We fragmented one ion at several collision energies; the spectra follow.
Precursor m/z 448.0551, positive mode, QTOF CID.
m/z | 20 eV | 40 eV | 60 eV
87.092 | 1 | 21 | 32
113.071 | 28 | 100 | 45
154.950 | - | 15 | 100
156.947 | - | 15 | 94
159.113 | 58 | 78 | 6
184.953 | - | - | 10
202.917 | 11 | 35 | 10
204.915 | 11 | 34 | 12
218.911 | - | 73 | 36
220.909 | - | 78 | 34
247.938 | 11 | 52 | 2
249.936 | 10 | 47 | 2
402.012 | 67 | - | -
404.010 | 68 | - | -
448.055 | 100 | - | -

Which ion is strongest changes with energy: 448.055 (C16H23BrN3O5S+) at the low end, 154.950 (C6H4Br+) at the high end.
Adduct:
[M+H]+
Note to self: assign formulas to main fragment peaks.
402.012 C14H17BrN3O4S+, 247.938 C7H7BrNO2S+, 218.911 C6H4BrO2S+, 202.917 C6H4BrOS+, 159.113 C7H15N2O2+, 154.950 C6H4Br+, 113.071 C5H9N2O+, 87.092 C4H11N2+
Neutral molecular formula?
C16H22BrN3O5S
Can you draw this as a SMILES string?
C(CC(=O)N1CCN(C(=O)OCC)CC1)NS(=O)(=O)c1ccc(Br)cc1
